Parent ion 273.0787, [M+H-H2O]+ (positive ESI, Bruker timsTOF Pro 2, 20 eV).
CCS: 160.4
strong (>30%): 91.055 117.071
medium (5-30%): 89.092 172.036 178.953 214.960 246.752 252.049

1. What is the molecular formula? C15H15ClN2O2
2. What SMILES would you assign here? O=C(NCC(CO)c1ccccc1)c1ccc(Cl)cn1
